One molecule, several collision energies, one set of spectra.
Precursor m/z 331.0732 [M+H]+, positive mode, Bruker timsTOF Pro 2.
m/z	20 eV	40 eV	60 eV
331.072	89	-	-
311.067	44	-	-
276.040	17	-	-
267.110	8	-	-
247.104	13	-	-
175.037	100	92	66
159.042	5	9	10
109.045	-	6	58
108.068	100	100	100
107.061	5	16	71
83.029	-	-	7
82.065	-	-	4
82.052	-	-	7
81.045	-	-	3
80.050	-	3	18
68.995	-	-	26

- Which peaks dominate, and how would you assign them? 311.067 C14H13F2N2O2S+, 159.042 C8H6F3+, 109.045 C7H6F+, 108.068 C6H8N2+, 107.061 C6H7N2+, 68.995 CF3+
- State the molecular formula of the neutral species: C14H13F3N2O2S
- Structural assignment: FC(F)(F)c1ccc(CS(=O)(=O)Cc2cnc(C)cn2)cc1
